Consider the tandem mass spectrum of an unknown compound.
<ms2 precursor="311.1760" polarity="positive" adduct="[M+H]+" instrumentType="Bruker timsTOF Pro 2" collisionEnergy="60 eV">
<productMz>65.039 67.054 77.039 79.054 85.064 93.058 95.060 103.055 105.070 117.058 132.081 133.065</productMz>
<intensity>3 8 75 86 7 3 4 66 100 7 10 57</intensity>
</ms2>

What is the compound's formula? C19H22N2O2
Propose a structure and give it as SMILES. c1cc(N(CC2CCCO2)C(=O)c2ccc(CC)cc2)ccn1
Putative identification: 4-ethyl-N-[(oxolan-2-yl)methyl]-N-(pyridin-4-yl)benzamide
